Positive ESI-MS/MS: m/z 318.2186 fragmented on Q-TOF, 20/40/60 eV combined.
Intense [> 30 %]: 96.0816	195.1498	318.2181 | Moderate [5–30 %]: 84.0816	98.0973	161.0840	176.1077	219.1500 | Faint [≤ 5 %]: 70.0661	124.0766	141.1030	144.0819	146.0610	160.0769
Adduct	[M+H]+
Formula	C18H27N3O2
Smiles	COc1ccccc1NC1CCN(CC(=O)N2CCCC2)CC1
